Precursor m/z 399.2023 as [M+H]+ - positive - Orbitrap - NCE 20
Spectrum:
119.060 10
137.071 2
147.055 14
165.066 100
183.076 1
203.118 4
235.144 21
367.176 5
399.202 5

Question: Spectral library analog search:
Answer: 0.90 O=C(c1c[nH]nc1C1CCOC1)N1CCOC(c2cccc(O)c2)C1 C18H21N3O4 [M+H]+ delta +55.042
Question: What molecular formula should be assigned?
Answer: C21H26N4O4
Question: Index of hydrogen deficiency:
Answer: 11
Question: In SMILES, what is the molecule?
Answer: COC(=O)c1ccc(N2CCN(C(=O)c3cn[nH]c3C3CCCO3)C(C)C2)cc1
